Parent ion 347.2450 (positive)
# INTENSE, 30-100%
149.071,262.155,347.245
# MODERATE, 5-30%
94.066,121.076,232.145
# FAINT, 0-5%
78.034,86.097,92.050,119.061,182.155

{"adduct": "[M+H]+", "candidate_formulas": "C12H30N10S (+0.5 ppm), C19H30N4O2 (+2.4 ppm), C9H28F2N10O2 (+3.6 ppm), C14H31ClN8 (+4.9 ppm); 16 CHNOPSFCl formulas within 10 ppm", "formula": "C19H30N4O2", "neutral_losses": "C5H11N (piperidine) to 262.155", "name": "4-(dimethylamino)-N-{[4-(piperidin-1-yl)oxan-4-yl]methyl}pyridine-3-carboxamide", "smiles": "CN(C)c1ccncc1C(=O)NCC1(N2CCCCC2)CCOCC1", "instrument": "Bruker timsTOF Pro 2", "collision_energy": "stepped 20/40/60 eV", "ccs": "184.6"}
